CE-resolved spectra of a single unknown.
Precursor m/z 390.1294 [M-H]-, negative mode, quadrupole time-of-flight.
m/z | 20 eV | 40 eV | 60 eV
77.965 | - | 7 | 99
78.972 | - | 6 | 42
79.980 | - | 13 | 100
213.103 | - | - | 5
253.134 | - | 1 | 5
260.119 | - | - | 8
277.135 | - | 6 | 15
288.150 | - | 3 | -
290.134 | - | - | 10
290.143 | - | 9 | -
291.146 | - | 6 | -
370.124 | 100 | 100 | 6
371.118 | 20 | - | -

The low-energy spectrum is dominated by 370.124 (C19H20N3O3S-), the high-energy spectrum by 79.980 (H2NO2S-).
Q: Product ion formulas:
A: 370.124 C19H20N3O3S-, 277.135 C18H17N2O-, 79.980 H2NO2S-, 78.972 HNO2S-, 77.965 NO2S-
Q: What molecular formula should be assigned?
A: C19H22FN3O3S
Q: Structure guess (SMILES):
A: Cc1[nH]c(C(=O)N2CC3(CCCC3)c3cccc(F)c32)c(C)c1S(N)(=O)=O
